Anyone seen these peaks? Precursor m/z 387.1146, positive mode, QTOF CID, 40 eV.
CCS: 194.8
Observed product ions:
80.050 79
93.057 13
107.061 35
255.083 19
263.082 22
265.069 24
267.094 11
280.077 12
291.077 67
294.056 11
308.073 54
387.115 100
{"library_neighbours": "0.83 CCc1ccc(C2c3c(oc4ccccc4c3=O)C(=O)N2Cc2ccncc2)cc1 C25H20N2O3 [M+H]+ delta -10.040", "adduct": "[M+H]+", "neutral_mass": "386.1067", "candidate_formulas": "C23H15FN2O3 (+1.7 ppm), C12H23ClF4N2O3S (+5.0 ppm), C19H21ClF2O4 (-6.0 ppm), C18H21F3N2S2 (-6.5 ppm), C17H22O8S (+9.8 ppm); 162 CHNOPSFCl formulas within 10 ppm", "formula": "C23H15FN2O3", "precursor_ion": "C23H16FN2O3+", "fragments": "308.073 C18H11FNO3+, 291.077 C17H11N2O3+, 265.069 C17H10FO2+, 107.061 C6H7N2+, 80.050 C5H6N+", "smiles": "O=C1c2oc3ccccc3c(=O)c2C(c2ccc(F)cc2)N1Cc1ccncc1"}
